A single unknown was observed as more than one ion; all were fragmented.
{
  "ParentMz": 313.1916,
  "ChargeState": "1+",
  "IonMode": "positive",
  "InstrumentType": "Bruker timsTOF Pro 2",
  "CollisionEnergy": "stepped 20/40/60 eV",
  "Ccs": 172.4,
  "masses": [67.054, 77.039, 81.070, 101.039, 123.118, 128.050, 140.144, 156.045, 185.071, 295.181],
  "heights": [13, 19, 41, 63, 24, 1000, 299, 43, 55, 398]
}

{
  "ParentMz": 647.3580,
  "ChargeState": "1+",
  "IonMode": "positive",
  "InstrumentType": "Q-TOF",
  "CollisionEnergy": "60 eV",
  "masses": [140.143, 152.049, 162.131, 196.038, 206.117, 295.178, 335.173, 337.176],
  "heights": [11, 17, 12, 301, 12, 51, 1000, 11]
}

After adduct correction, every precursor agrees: 312.1843 from 313.1916 as [M+H]+, 312.1844 from 647.3580 as [2M+Na]+.
Elemental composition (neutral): C19H24N2O2. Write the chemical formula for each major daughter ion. from the [2M+Na]+ precursor, 335.173 C19H24N2NaO2+, 295.178 C17H24N2NaO+. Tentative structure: CC(C)CC1(CO)CCCN1C(=O)c1nccc2ccccc12.
